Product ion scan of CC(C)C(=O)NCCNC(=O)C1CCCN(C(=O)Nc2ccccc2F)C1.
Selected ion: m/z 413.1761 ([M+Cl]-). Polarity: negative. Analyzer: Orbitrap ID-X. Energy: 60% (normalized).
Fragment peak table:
s, above 30% of base peak: 240.1724, 170.1302 [C8H16N3O-], 129.1035 [C6H13N2O-], 127.0878 [C6H11N2O-], 86.0611 [C4H8NO-]. m, 5-30%: 183.1142 [C9H15N2O2-], 171.1143 [C8H15N2O2-], 101.0720 [C4H9N2O-], 58.0297 [C2H4NO-], 41.9984 [CNO-].
